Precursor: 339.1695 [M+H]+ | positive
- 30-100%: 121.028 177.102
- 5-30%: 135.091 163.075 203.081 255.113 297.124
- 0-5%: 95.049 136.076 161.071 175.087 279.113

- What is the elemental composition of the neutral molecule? C20H22N2O3
- Connectivity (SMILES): N(C(=O)c1ccc(OC(C)C)cc1)c1ccc2c(c1)N(C(C)=O)CC2
- Which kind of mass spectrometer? Orbitrap ID-X
- CE: NCE 45
